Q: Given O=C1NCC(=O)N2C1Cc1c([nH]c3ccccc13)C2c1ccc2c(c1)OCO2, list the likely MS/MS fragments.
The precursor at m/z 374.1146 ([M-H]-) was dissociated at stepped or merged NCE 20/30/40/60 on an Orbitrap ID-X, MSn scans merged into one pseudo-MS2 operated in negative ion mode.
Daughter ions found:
- ABUNDANT [over 30%]: 41.998 [CNO-]; 111.020 [C4H3N2O2-]; 231.068; 232.076 [C16H10NO-]; 234.092 [C16H12NO-]; 262.086 [C17H12NO2-]; 374.113 [C21H16N3O4-]
- LESS ABUNDANT [5 to 30%]: 83.025 [C3H3N2O-]; 203.074 [C15H9N-]; 204.081 [C15H10N-]; 233.084; 260.071 [C17H10NO2-]
- LOW ABUNDANCE [up to 5%]: 84.009 [C3H2NO2-]; 219.068 [C15H9NO-]
